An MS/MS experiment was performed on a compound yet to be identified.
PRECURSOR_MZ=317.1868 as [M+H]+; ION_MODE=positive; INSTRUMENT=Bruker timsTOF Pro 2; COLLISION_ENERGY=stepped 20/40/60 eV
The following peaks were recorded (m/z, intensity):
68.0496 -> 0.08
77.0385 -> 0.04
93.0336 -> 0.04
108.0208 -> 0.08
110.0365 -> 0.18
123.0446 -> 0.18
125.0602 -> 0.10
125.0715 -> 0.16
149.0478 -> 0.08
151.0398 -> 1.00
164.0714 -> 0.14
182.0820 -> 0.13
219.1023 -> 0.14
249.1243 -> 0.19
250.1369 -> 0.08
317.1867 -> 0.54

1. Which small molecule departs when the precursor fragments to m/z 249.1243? C5H8
2. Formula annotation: C18H24N2O3
3. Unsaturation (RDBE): 8
4. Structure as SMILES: N(C)(C(=O)c1ccc(OC2CCCC2)c(OC)c1)C(C)CC#N
